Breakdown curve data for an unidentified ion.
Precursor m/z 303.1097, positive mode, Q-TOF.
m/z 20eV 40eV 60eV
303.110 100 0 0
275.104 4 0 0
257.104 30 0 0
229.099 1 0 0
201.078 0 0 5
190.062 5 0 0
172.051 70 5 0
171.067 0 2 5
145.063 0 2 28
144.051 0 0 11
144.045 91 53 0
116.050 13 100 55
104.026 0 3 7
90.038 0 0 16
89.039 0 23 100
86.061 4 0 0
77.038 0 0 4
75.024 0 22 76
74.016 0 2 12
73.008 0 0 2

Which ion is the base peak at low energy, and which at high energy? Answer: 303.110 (C14H15N4O4+) and 89.039 (C7H5+), respectively.
Selected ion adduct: [M+H]+
Composition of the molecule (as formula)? C14H14N4O4
Annotated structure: c1ccc(-n2ccnn2)cc1C(=O)N1CCOC(C(=O)O)C1
Q: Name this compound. 4-[3-(1H-1,2,3-triazol-1-yl)benzoyl]morpholine-2-carboxylic acid
